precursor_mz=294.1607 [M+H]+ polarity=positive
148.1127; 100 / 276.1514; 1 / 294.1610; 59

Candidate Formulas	C18H19N3O (+2.1 ppm), C12H21F2N3O3 (-5.7 ppm), C14H25ClFNO2 (-8.1 ppm); 16 CHNOPSFCl formulas within 10 ppm
Formula	C18H19N3O
Smiles	Cc1cccnc1C(NC(=O)c1cccc(C#N)c1)C(C)C
Instrument	Bruker timsTOF Pro 2
Collision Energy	20 eV
Ccs	175.7
